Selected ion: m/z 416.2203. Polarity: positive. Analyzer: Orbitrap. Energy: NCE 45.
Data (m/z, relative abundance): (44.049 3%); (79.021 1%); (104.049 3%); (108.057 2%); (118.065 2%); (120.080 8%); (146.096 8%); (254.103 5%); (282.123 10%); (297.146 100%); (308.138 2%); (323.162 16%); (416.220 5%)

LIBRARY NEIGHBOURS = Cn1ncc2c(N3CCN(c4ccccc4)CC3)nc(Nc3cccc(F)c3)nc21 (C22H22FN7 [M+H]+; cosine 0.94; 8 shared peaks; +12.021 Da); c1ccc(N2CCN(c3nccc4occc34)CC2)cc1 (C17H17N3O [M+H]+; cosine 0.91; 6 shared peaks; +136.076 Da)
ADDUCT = [M+H]+
FORMULA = C23H25N7O
FRAGMENTS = 323.162 C17H19N6O+; 297.146 C15H17N6O+; 282.123 C14H14N6O+
RDBE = 15
SMILES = COc1ccc(Nc2nc(N3CCN(c4ccccc4)CC3)c3cnn(C)c3n2)cc1
